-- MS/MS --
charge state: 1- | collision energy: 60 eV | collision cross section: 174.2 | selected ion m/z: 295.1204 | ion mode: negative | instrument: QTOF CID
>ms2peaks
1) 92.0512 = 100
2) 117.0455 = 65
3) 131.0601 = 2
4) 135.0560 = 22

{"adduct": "[M-H]-", "formula": "C16H16N4O2", "smiles": "NC(=O)c1ccc(NC(=O)C2CCc3ncncc3C2)cc1", "name": "N-(4-carbamoylphenyl)-5,6,7,8-tetrahydroquinazoline-6-carboxamide"}
